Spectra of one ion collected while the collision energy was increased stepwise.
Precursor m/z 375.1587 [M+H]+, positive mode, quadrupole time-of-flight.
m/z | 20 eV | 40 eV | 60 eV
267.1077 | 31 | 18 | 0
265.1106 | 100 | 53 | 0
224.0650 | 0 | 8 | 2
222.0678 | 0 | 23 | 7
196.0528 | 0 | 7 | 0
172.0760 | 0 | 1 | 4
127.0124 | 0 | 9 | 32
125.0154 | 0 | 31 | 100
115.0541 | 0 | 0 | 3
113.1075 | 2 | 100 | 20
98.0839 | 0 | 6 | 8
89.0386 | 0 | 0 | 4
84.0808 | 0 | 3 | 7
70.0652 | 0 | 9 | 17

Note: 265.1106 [C14H18ClN2O+] is the top peak at low CE, replaced by 125.0154 [C7H6Cl+] once the energy is high.
MS2 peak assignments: 265.1106 C14H18ClN2O+, 222.0678 C12H13ClNO+, 125.0154 C7H6Cl+, 113.1075 C6H13N2+, 70.0652 C4H8N+
Elemental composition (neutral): C19H23ClN4O2
Compound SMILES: CC(c1nc(C2CC2)no1)N1CCN(C(=O)Cc2ccccc2Cl)CC1
